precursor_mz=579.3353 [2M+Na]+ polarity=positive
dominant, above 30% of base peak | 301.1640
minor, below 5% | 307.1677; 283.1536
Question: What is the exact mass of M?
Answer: 278.1743
Question: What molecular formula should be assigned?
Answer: C14H22N4O2
Question: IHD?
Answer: 6
Question: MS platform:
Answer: Bruker timsTOF Pro 2
Question: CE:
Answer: stepped 20/40/60 eV
Question: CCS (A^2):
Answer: 242.5
